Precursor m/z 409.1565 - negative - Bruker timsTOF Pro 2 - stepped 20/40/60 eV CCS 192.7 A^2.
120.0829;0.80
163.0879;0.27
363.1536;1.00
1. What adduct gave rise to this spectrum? [M+HCOO]-
2. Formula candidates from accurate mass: C12H19F3N8O2 (0.0 ppm), C19H22F2N2O3 (-4.3 ppm), C12H25ClN8OS (+6.2 ppm), C17H27ClF2N2S (+8.6 ppm), C16H29Cl2F3O (+9.7 ppm); 74 CHNOPSFCl formulas within 10 ppm
3. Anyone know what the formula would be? C19H22F2N2O3
4. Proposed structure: COc1cc(CCNC(=O)Nc2ccc(C)cc2C)ccc1OC(F)F
5. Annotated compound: 3-{2-[4-(difluoromethoxy)-3-methoxyphenyl]ethyl}-1-(2,4-dimethylphenyl)urea
